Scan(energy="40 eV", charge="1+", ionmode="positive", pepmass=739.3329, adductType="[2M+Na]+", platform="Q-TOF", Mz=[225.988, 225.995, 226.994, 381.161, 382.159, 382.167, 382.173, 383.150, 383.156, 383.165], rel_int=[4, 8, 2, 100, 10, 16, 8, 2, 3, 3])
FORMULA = C20H26N2O2S
